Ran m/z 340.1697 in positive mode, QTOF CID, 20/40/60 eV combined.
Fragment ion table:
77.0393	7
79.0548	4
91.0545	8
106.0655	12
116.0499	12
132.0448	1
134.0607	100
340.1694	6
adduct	[M+H]+
formula	C16H25N3O3S
smiles	CCCS(=O)(=O)NC1CCN(C(=O)c2ccccc2NC)CC1
